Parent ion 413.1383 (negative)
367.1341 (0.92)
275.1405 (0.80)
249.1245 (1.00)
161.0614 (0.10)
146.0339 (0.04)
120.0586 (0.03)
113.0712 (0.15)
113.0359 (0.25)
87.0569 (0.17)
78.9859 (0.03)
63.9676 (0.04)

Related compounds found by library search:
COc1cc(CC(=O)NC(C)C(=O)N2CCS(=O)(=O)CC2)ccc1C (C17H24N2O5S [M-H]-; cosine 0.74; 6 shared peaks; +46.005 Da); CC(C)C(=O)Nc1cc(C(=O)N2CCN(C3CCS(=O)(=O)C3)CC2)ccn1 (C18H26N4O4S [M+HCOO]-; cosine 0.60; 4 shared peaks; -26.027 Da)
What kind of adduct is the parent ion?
[M+HCOO]-
Monoisotopic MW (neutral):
368.1406
Deduce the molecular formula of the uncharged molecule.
C17H24N2O5S
What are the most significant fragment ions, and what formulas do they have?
367.1341 C17H23N2O5S-, 275.1405 C15H19N2O3-, 249.1245 C13H17N2O3-, 161.0614 C10H9O2-, 113.0712 C5H9N2O-, 113.0359 C4H5N2O2-, 87.0569 C3H7N2O-, 78.9859 CH3O2S-
Resolved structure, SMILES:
COc1ccc(C)cc1CC(=O)NC(C)C(=O)N1CCS(=O)(=O)CC1
Which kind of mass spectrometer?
Bruker timsTOF Pro 2
CE:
stepped 20/40/60 eV
Collision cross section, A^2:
188.3
